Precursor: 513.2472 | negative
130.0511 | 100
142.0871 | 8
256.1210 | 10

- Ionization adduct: [2M-H]-
- Neutral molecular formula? C12H19NO5
- Major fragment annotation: 256.1210 C12H18NO5-, 142.0871 C7H12NO2-, 130.0511 C5H8NO3-
- Give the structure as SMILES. O=C(O)C1CN(C(=O)CCC2CCCO2)CCO1
- Instrument: Bruker timsTOF Pro 2
- Collision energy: 60 eV
- CCS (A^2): 231.3
